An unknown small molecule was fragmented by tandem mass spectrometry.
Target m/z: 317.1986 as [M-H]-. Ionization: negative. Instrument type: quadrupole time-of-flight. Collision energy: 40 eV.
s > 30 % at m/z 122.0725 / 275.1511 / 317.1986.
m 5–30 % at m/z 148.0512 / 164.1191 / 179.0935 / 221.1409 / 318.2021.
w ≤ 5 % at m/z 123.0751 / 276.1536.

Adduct [M-H]- -> M = 317.1986 + 1.0073 = 318.2059 Da
Mass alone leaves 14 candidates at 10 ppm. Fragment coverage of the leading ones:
C17H26N4O2 +0.9 ppm, 94%
C15H25F3N4 +8.6 ppm, 97%
C13H22N10 +9.4 ppm, 95%
Coverage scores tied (C17H26N4O2, C15H25F3N4); formula set to C17H26N4O2 (+0.9 ppm, RDBE 7).
Peak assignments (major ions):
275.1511 C14H19N4O2-, loss of propene (C3H6)
221.1409 C11H17N4O-, loss of C6H8O
164.1191 C9H14N3-, loss of C8H11NO2
148.0512 C7H6N3O-, loss of C10H19NO
122.0725 C6H8N3-, loss of C11H17NO2
Assign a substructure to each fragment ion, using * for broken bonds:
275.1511 *n1nc2c(c1NC(=O)CN1CCCCCC1=O)CCC2
221.1409 *N(*)CC(=O)Nc1c2c(nn1C(C)C)CCC2
164.1191 *Nc1c2c(nn1C(C)C)CCC2
148.0512 *C(=O)Nc1c2c(nn1*)CCC2
The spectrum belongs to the C17H26N4O2 compound CC(C)n1nc2c(c1NC(=O)CN1CCCCCC1=O)CCC2.
